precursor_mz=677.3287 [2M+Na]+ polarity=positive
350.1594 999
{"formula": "C17H21N5O2", "precursor_ion": "C34H42N10NaO4+", "fragments": "350.1594 C17H21N5NaO2+", "instrument": "Bruker timsTOF Pro 2", "collision_energy": "40 eV", "ccs": "247.9"}
